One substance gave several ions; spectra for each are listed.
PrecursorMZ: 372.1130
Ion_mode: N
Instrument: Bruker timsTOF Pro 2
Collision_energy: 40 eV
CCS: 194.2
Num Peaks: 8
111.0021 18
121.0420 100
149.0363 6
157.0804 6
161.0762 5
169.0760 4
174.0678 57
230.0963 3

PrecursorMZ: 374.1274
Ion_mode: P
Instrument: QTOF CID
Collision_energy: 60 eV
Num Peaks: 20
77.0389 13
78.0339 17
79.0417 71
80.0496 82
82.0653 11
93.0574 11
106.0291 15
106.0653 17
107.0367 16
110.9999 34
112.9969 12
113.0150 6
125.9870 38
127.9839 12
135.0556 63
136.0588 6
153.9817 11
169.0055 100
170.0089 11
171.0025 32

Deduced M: 373.1203 from 372.1130 as [M-H]-, 373.1201 from 374.1274 as [M+H]+.
Formula	C19H20ClN3O3
Fragments	from the [M-H]- precursor, 174.0678 C9H8N3O-, 111.0021 C6H4Cl-
Smiles	COc1cc(Cl)ccc1C(=O)NC1CCN(C(=O)c2ccncc2)CC1
